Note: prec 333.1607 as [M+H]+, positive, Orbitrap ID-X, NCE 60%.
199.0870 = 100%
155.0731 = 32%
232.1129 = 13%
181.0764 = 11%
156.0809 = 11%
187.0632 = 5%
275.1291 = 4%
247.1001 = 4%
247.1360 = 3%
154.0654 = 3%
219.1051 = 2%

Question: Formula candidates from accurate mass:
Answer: C14H25F4O2P (+1.8 ppm), C20H25ClO2 (-2.7 ppm), C21H20N2O2 (+2.8 ppm), C13H25ClN6S (-4.7 ppm); 25 CHNOPSFCl formulas within 5 ppm
Question: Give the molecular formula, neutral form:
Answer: C21H20N2O2
Question: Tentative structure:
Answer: COc1cccc(C(C)NC(=O)c2ccc(-c3ccncc3)cc2)c1
Question: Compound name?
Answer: ROCK inhibitor-2
